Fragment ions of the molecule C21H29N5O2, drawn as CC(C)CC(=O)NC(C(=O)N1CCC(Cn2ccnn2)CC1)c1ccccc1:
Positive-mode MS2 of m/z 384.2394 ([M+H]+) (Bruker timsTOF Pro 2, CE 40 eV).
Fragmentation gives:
79.055 4
96.082 3
98.097 84
106.066 100
158.097 3
167.130 23
185.084 3
186.129 3
190.124 3
214.123 6
255.161 8
283.156 2
